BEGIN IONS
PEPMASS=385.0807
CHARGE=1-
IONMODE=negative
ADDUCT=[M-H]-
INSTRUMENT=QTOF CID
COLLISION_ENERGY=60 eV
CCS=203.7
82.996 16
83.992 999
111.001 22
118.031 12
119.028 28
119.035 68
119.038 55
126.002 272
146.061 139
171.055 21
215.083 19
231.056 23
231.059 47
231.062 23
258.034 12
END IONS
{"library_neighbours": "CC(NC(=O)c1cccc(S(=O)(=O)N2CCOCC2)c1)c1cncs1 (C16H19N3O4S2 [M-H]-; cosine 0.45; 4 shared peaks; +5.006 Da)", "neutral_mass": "386.0871", "formula": "C18H18N4O2S2", "fragments": "146.061 C9H8NO-, 126.002 C5H4NOS-, 83.992 C3H2NS-", "rdbe": "12", "name": "N1,N4-bis[(1S)-1-(1,3-thiazol-5-yl)ethyl]benzene-1,4-dicarboxamide", "smiles": "CC(NC(=O)c1ccc(C(=O)NC(C)c2cncs2)cc1)c1cncs1"}
